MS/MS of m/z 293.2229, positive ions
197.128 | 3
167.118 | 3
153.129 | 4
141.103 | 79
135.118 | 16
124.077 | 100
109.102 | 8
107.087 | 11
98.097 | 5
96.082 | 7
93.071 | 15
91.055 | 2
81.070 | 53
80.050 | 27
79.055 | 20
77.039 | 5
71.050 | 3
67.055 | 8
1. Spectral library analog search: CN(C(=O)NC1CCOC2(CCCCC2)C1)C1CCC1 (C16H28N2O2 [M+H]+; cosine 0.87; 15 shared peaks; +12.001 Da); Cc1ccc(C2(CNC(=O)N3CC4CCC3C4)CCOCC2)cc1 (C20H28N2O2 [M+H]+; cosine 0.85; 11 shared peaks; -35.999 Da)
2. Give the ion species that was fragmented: [M+H]+
3. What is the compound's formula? C17H28N2O2
4. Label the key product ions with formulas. 141.103 C7H13N2O+, 135.118 C10H15+, 124.077 C7H10NO+, 107.087 C8H11+, 93.071 C7H9+, 81.070 C6H9+, 80.050 C5H6N+, 79.055 C6H7+
5. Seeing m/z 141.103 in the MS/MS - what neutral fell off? C10H16O
6. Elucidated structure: O=C(NC1CCOC2(CCCCC2)C1)N1CC2CCC1C2
7. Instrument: Bruker timsTOF Pro 2
8. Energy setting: 40 eV
9. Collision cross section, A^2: 171.2
